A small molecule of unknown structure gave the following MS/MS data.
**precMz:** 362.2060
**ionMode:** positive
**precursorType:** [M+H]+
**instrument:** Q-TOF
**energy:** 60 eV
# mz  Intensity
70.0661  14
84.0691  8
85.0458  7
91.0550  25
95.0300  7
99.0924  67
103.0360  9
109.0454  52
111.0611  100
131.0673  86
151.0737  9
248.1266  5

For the [M+H]+ case the neutral comes to 362.2060 - 1.0073 = 361.1987 Da.
Accurate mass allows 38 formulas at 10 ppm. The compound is C17H26F3N3O2 (+2.8 ppm, 5 rings plus double bonds).
The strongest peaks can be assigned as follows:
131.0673 C7H9F2+, loss of C10H18FN3O2
109.0454 C7H6F+, loss of C10H21F2N3O2
103.0360 C5H5F2+, loss of C12H22FN3O2
99.0924 C5H11N2+, loss of C12H16F3NO2
70.0661 C4H8N+, loss of C13H19F3N2O2
Identified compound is N-(prop-2-en-1-yl)-2-{4-[3-(trifluoromethyl)cyclohexanecarbonyl]piperazin-1-yl}acetamide; C17H26F3N3O2; C=CCNC(=O)CN1CCN(C(=O)C2CCCC(C(F)(F)F)C2)CC1
